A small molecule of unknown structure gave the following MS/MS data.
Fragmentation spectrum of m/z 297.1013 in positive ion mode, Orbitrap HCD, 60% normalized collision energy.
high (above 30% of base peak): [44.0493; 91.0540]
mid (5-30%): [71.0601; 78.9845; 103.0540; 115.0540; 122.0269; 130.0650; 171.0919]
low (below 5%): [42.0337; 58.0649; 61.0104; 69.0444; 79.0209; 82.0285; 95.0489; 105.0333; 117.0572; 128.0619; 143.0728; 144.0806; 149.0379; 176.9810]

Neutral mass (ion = [M+H]+): 297.1013 - 1.0073 = 296.0940 Da.
Considering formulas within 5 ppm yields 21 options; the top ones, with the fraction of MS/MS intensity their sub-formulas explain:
C12H16N4O3S -1.0 ppm, 99%
C10H10F2N8O -1.8 ppm, 93%
C20H12N2O -3.2 ppm, 83%
Assigning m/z 78.9845 as CH3O2S+ works for C12H16N4O3S; the same peak has no subformula in C10H10F2N8O.
Record: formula C12H16N4O3S; mass accuracy -1.0 ppm; RDBE 7; chosen by fragment support.
Can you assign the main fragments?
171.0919 C11H11N2+, loss of CH6N2O3S
122.0269 C3H8NO2S+, loss of C9H9N3O
105.0333 C7H5O+, loss of C5H12N4O2S
91.0540 C7H7+, loss of C5H10N4O3S; benzyl/tropylium
78.9845 CH3O2S+, loss of C11H14N4O
44.0493 C2H6N+, loss of C10H11N3O3S
Structural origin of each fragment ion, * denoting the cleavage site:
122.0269 *CCNS(C)(=O)=O
105.0333 *C(O)c1ccccc1
91.0540 *C(*)c1ccccc1
78.9845 *S(C)(=O)=O
Best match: CS(=O)(=O)NCCn1cc(C(O)c2ccccc2)nn1 [C12H16N4O3S]
